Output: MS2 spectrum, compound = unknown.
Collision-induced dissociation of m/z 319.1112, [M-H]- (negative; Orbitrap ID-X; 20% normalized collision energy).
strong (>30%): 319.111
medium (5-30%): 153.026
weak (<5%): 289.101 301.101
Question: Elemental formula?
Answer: C14H14F2N6O
Question: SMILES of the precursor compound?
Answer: Cn1ncc2c(NCCO)nc(Nc3ccc(F)c(F)c3)nc21
